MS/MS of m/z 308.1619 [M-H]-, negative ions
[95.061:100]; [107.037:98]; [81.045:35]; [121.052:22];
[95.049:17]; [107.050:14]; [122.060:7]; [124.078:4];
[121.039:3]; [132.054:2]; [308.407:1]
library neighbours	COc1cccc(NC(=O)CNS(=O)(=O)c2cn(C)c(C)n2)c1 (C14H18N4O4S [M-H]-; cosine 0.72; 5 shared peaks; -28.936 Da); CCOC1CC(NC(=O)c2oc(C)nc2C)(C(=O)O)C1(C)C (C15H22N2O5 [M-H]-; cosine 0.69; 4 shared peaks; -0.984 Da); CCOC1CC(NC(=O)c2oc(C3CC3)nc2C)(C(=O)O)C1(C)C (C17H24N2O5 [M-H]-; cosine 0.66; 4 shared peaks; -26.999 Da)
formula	C15H23N3O4
name	1-(1,3-dimethyl-1H-pyrazole-5-amido)-3-ethoxy-2,2-dimethylcyclobutane-1-carboxylic acid
smiles	CCOC1CC(NC(=O)c2cc(C)nn2C)(C(=O)O)C1(C)C
instrument	Bruker timsTOF Pro 2
collision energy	60 eV
ccs	180.9
